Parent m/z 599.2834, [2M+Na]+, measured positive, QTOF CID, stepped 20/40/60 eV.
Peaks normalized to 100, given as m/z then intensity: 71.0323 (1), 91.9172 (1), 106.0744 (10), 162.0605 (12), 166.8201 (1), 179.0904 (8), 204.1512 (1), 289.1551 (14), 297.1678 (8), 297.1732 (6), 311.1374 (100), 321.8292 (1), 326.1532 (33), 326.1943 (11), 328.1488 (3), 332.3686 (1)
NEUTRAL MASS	288.1474
FORMULA	C16H20N2O3
SMILES	C1(O)CCCC1CNC(=O)c1cc2cc(OC)ccc2[nH]1
